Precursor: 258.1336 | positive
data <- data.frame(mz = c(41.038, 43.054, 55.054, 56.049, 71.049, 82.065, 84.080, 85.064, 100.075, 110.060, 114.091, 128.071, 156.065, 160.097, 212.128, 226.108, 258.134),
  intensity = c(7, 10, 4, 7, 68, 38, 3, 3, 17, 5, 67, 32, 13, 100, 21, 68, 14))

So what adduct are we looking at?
[M+H]+
Elemental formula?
C12H19NO5
Exercise: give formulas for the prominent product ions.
226.108 C11H16NO4+, 160.097 C7H14NO3+, 71.049 C4H7O+
Loss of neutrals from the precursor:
CH4O (methanol) to 226.108
Proposed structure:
COCC1(C(=O)O)CCCN1C(=O)C1CCCO1
MS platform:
Orbitrap ID-X
Collision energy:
NCE 20/30/60 merged
